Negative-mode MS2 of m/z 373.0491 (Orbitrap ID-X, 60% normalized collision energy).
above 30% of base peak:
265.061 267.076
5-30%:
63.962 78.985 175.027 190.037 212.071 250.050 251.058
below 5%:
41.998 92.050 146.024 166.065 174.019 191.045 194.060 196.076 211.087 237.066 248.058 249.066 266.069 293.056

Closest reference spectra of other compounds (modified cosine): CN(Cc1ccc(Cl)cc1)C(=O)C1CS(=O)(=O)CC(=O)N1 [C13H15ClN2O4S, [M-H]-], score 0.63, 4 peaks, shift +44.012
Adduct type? [M-H]-
Calculate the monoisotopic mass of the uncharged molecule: 374.0573
Possible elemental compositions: C12H12ClF5N4O2 (-1.4 ppm), C10H17ClFN4O6P (+1.5 ppm), C17H14N2O6S (-2.4 ppm), C12H8FN10O2P (+2.8 ppm), C13H11ClN10S (-3.6 ppm); 94 CHNOPSFCl formulas within 5 ppm
What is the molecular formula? C17H14N2O6S
Major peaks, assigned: 293.056 C16H9N2O4-; 267.076 C15H11N2O3-; 265.061 C15H9N2O3-; 250.050 C15H8NO3-; 249.066 C15H9N2O2-; 78.985 CH3O2S-; 63.962 O2S-; 41.998 CNO-
What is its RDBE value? 12
Any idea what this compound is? Iguratimod
SMILES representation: CS(=O)(=O)Nc1cc2occ(NC=O)c(=O)c2cc1Oc1ccccc1
